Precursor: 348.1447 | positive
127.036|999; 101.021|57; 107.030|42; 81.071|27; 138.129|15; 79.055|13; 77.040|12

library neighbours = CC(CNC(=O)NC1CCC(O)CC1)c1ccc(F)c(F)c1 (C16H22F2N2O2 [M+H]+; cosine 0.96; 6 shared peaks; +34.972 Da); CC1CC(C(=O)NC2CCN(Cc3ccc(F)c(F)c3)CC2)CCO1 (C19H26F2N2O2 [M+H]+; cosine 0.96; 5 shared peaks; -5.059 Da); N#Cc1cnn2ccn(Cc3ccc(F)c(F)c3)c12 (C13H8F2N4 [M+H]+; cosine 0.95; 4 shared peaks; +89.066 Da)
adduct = [M+H]+
candidate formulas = C16H23F2NO3S (+2.2 ppm), C10H25N3O8S (+3.4 ppm), C11H26FN3O4S2 (+7.3 ppm); 65 CHNOPSFCl formulas within 10 ppm
formula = C16H23F2NO3S
precursor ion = C16H24F2NO3S+
smiles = O=S(=O)(Cc1c(F)cccc1F)NCC1(CCO)CCCCC1
instrument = Bruker timsTOF Pro 2
collision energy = 60 eV
ccs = 173.2
